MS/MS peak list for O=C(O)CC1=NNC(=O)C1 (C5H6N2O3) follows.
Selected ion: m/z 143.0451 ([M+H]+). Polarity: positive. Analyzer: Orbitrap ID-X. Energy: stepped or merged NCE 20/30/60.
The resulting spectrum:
- {55.0178, 5}
- {67.0177, 34} <C4H3O+>
- {97.0397, 100} <C4H5N2O+>
- {115.0504, 50} <C4H7N2O2+>
- {143.0453, 14} <C5H7N2O3+>
